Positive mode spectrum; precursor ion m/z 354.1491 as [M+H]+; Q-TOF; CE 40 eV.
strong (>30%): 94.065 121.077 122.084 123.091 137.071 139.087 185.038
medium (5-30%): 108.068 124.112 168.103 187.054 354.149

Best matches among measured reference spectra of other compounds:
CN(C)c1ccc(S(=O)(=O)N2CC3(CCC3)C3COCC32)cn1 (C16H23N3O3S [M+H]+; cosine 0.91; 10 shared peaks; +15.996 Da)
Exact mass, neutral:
353.1409
Possible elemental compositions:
C13H24FN3O5S (-0.7 ppm), C16H20F5NO2 (+1.1 ppm), C16H23N3O4S (+2.5 ppm), C16H20FN3O5 (+8.8 ppm), C12H25ClN5O3P (+9.8 ppm); 65 CHNOPSFCl formulas within 10 ppm
Neutral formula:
C16H23N3O4S
Assign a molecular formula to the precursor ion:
C16H24N3O4S+
Fragment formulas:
168.103 C9H14NO2+; 124.112 C8H14N+; 123.091 C7H11N2+; 122.084 C7H10N2+; 121.077 C7H9N2+; 108.068 C6H8N2+; 94.065 C6H8N+
Unsaturation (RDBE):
7
Report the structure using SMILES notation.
CN(C)c1ccc(S(=O)(=O)N2C(C(=O)O)CC3CCCCC32)cn1
